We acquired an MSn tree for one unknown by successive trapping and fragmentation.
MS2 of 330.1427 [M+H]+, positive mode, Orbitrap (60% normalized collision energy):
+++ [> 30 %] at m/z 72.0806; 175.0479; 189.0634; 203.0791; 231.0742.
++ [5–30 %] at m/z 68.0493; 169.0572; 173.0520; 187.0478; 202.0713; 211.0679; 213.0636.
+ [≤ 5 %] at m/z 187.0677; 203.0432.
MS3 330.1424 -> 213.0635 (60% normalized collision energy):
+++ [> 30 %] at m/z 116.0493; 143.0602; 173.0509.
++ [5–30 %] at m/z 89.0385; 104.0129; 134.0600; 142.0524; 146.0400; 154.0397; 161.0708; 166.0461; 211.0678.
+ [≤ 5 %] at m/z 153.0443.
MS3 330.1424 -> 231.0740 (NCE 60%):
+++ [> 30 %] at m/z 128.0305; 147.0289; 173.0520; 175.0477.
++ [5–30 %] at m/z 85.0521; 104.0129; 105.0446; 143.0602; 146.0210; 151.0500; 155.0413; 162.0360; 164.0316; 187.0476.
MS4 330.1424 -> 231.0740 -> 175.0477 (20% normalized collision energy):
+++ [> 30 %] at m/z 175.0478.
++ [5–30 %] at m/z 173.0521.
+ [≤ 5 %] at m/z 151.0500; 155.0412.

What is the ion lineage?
C15H19F3N3O2+ -(C5H11NO2)-> C10H8F3N2+
C15H19F3N3O2+ -(C5H9NO)-> C10H10F3N2O+ -(C3H4O)-> C7H6F3N2+
- Assigned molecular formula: C15H18F3N3O2
- Compound: 2-(pyrrolidine-1-carbonyl)-4-[6-(trifluoromethyl)pyridin-2-yl]morpholine
- Give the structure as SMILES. O=C(C1CN(c2cccc(C(F)(F)F)n2)CCO1)N1CCCC1
